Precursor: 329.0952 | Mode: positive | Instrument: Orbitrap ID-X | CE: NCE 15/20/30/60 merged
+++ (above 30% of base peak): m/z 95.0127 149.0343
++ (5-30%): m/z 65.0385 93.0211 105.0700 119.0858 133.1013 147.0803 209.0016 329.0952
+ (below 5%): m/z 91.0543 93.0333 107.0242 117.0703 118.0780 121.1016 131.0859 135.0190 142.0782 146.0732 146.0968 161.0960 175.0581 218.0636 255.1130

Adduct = [M+H]+
Neutral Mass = 328.0882
Formula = C17H16N2O3S
Fragments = 209.0016 C8H5N2O3S+; 133.1013 C10H13+; 105.0700 C8H9+
Smiles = Cc1cc(C)c(C(=O)CSc2nnc(-c3ccco3)o2)c(C)c1
